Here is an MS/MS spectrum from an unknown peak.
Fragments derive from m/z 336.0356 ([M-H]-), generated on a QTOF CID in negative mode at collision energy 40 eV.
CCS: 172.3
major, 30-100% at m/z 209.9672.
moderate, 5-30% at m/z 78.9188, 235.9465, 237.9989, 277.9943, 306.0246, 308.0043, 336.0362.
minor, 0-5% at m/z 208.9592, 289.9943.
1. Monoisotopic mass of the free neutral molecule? 337.0426
2. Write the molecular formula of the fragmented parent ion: C14H15BrN3O2-
3. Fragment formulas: 308.0043 C12H11BrN3O2-, 306.0246 C13H13BrN3O-, 277.9943 C11H9BrN3O-, 237.9989 C9H9BrN3-, 235.9465 C8H3BrN3O-, 209.9672 C7H5BrN3-, 78.9188 Br-
4. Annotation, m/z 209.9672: C7H5BrN3-
5. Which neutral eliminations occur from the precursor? C2H4 (ethylene) to 308.0043, CH2O (formaldehyde) to 306.0246
6. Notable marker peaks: 78.9188 = bromide
7. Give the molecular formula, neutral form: C14H16BrN3O2
8. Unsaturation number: 8
9. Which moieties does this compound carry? amide, benzene ring, imidazole, aryl bromide
10. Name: N-(6-bromo-1-ethyl-1H-1,3-benzodiazol-2-yl)oxolane-3-carboxamide
11. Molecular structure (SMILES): CCn1c(NC(=O)C2CCOC2)nc2ccc(Br)cc21
